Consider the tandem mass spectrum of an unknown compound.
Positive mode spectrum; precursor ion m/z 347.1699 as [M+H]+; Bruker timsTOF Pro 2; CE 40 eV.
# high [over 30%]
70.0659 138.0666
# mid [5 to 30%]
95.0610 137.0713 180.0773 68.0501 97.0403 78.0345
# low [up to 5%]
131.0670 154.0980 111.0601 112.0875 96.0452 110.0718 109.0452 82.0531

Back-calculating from [M+H]+, 347.1699 - 1.0073 yields a neutral mass of 346.1626 Da.
Formula: C15H21F3N4O2, +2.8 ppm, RDBE 6 (one of 57 candidates at 10 ppm).
Sub-formulas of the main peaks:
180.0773 C8H10N3O2+, loss of C7H12F3N
154.0980 C7H12N3O+, loss of C8H10F3NO
138.0666 C6H8N3O+, loss of C9H14F3NO
137.0713 C7H9N2O+, loss of C8H13F3N2O
131.0670 C7H9F2+, loss of C8H13FN4O2
112.0875 C5H10N3+, loss of C10H12F3NO2
111.0601 C7H8F+, loss of C8H14F2N4O2
70.0659 C4H8N+, loss of C11H14F3N3O2; pyrrolinium (proline/pyrrolidine immonium)
68.0501 C4H6N+, loss of C11H16F3N3O2
Solution: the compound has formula C15H21F3N4O2 and SMILES Cc1nc(C2CCCN2C(=O)NC(C2CCCC2)C(F)(F)F)no1.
Stereo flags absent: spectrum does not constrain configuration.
